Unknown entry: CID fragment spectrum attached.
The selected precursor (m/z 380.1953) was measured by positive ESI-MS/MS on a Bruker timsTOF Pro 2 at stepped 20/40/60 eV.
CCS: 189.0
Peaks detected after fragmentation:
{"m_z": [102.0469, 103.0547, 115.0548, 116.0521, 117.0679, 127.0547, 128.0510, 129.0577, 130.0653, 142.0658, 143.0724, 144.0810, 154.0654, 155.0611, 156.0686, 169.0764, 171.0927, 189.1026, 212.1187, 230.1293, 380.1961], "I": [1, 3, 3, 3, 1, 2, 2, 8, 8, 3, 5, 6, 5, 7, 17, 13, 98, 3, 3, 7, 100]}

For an [M+H]+ ion, the uncharged species has mass 380.1953 - 1.0073 = 379.1880 Da.
Candidates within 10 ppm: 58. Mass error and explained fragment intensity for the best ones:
C15H22FN9O2 -0.1 ppm, 100%
C20H24F3N3O +2.3 ppm, 100%
C18H21N9O +2.9 ppm, 99%
C13H27FN7O3P -4.4 ppm, 100%
C15H25N9OS -5.9 ppm, 100%
Fragment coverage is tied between C20H24F3N3O and C15H22FN9O2; the assignment is C20H24F3N3O (+2.3 ppm, RDBE 9).
Main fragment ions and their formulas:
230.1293 C13H16N3O+, loss of C7H9F3
169.0764 C11H9N2+, loss of C9H16F3NO
156.0686 C10H8N2+, loss of C10H17F3NO
130.0653 C9H8N+, loss of C11H17F3N2O
129.0577 C9H7N+, loss of C11H18F3N2O
Product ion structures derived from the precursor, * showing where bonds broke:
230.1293 *N(C)C(=O)c1cc(N(C)C)c2ccccc2n1
169.0764 *c1cc(N(C)C)c2ccccc2n1
130.0653 *c1cc(*)c2ccccc2n1
129.0577 *c1cc(*)c2ccccc2n1
Verdict: 4-(dimethylamino)-N-methyl-N-[(1S,2R)-2-(trifluoromethyl)cyclohexyl]quinoline-2-carboxamide, formula C20H24F3N3O, SMILES CN(C)c1cc(C(=O)N(C)C2CCCCC2C(F)(F)F)nc2ccccc12.
